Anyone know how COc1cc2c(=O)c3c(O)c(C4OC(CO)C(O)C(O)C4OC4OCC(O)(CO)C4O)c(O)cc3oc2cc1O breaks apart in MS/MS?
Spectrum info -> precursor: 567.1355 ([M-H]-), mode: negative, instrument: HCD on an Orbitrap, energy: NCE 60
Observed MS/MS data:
LESS ABUNDANT, 5-30% | 89.024, 259.024, 271.024, 273.039, 286.047, 315.050, 345.060
ABUNDANT, >30% | 59.013, 71.013, 272.032, 282.016, 297.040
